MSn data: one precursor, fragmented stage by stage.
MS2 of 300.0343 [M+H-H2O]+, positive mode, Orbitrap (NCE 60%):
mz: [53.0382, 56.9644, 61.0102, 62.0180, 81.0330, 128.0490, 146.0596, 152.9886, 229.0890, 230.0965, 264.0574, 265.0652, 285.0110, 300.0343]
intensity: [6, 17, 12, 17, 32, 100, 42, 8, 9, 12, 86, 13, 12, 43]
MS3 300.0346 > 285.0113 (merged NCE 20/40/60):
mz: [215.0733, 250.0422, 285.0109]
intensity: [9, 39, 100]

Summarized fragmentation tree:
C17H12Cl2N+ -(CH3)-> C16H9Cl2N+
1. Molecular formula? C17H13Cl2NO
2. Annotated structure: OC(Cc1ccc2ccccc2n1)c1ccc(Cl)c(Cl)c1
